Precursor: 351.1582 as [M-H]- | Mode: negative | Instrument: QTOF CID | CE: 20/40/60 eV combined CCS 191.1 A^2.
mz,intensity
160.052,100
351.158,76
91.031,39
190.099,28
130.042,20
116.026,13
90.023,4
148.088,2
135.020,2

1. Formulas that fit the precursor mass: C18H20N6O2 (+2.0 ppm), C16H25N4O3P (-2.7 ppm), C12H22F2N6O4 (-4.5 ppm), C11H25N6O5P (+8.7 ppm), C23H20N4 (-9.4 ppm); 58 CHNOPSFCl formulas within 10 ppm
2. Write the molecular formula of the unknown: C18H20N6O2
3. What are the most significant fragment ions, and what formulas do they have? 190.099 C10H12N3O-; 160.052 C8H6N3O-; 91.031 C5H3N2-
4. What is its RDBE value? 12
5. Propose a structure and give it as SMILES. N#Cc1c[nH]c(C(=O)N2CCOC(c3ccnc(N4CCCC4)n3)C2)c1
